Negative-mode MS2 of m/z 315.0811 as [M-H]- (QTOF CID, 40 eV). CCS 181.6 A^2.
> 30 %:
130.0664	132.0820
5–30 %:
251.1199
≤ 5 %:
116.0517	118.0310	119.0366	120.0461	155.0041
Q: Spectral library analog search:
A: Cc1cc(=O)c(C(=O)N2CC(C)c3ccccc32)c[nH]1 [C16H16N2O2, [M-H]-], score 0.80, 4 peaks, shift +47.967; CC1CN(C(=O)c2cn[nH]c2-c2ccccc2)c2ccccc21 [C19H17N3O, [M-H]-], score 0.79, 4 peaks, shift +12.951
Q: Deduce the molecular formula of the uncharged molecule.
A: C16H16N2O3S
Q: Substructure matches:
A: amide, sulfonamide, benzene ring
Q: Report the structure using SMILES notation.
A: CC1CN(C(=O)c2ccc(S(N)(=O)=O)cc2)c2ccccc21
Q: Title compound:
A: 4-(3-methyl-2,3-dihydro-1H-indole-1-carbonyl)benzene-1-sulfonamide
